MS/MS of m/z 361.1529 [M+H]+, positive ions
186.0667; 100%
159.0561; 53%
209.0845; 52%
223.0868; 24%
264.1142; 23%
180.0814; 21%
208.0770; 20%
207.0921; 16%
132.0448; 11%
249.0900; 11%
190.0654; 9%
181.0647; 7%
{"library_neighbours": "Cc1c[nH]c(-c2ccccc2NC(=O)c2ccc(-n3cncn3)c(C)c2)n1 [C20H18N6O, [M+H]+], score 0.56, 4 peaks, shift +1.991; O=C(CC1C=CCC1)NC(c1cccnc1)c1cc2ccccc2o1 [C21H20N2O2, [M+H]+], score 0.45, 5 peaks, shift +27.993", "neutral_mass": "360.1447", "formula": "C18H16N8O", "fragments": "208.0770 C14H10NO+; 190.0654 C14H8N+; 186.0667 C10H8N3O+; 180.0814 C13H10N+; 132.0448 C8H6NO+", "rdbe": "15", "smiles": "Cc1nnnn1-c1cccc(NC(=O)c2ccccc2Cn2cncn2)c1", "name": "N-[3-(5-methyl-1H-1,2,3,4-tetrazol-1-yl)phenyl]-2-[(1H-1,2,4-triazol-1-yl)methyl]benzamide", "instrument": "Bruker timsTOF Pro 2", "collision_energy": "40 eV", "ccs": "180.8"}
